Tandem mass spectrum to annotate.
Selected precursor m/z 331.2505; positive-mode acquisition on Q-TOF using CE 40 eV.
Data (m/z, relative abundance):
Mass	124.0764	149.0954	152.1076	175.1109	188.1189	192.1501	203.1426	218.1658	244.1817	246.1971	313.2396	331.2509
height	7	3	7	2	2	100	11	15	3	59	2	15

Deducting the [M+H]+ adduct from the precursor gives 331.2505 - 1.0073 = 330.2432 Da.
Formula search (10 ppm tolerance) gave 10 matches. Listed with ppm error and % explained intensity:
C16H31FN4O2 +0.4 ppm, 92%
C19H30N4O +3.8 ppm, 100%
C12H27FN10 +8.5 ppm, 95%
Assigning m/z 124.0764 as C7H10NO+ works for C19H30N4O; the same peak has no subformula in C12H27FN10.
best_formula=C19H30N4O ppm_error=+3.8 rdbe=7
Product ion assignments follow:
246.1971 C15H24N3+, loss of C4H7NO
244.1817 C15H22N3+, loss of C4H9NO
218.1658 C13H20N3+, loss of C6H11NO
192.1501 C11H18N3+, loss of C8H13NO
152.1076 C9H14NO+, loss of C10H17N3
124.0764 C7H10NO+, loss of C12H21N3
Observed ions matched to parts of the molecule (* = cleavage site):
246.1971 *C1CCN(c2nc(C)c(CC(C)C)c(C)n2)CC1
244.1817 *C1CCN(c2nc(C)c(CC(C)C)c(C)n2)CC1
152.1076 *CCC(CC*)N1CCCC1=O
Best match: Cc1nc(N2CCC(N3CCCC3=O)CC2)nc(C)c1CC(C)C [C19H30N4O]
Be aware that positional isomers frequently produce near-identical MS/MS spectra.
